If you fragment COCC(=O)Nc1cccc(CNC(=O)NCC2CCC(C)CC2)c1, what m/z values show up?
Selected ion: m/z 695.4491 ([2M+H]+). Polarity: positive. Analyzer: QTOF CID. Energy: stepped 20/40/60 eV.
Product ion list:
strong (>30%): 128.144 [C8H18N+] 178.087 [C10H12NO2+] 195.114 [C10H15N2O2+] 348.229 [C19H30N3O3+]
medium (5-30%): 111.118 [C8H15+]
weak (<5%): 69.070 [C5H9+]
